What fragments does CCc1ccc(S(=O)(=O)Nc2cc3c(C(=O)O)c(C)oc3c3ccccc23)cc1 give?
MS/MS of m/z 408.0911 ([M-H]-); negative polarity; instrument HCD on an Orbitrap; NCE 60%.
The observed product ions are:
**strong [above 30% of base peak]** 63.9617 169.0316
**medium [5-30%]** 57.9750 121.0649 166.0648
